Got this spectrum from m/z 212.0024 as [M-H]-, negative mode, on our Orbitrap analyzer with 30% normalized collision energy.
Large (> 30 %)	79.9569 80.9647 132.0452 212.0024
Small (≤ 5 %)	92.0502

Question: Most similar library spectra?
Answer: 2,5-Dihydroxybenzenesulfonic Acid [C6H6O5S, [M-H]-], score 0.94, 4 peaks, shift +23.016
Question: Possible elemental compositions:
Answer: C8H7NO4S (+0.5 ppm), C6HF2N5O2 (-0.7 ppm), C5H8FNO5S (-4.9 ppm); 7 CHNOPSFCl formulas within 5 ppm
Question: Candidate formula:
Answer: C8H7NO4S
Question: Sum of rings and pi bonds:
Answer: 6
Question: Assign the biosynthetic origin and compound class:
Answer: Alkaloids / Tryptophan alkaloids
Question: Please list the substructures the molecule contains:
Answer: sulfate ester, benzene ring, indole
Question: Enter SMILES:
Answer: O=S(=O)(O)Oc1c[nH]c2ccccc12
Question: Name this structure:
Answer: Indoxyl sulfate
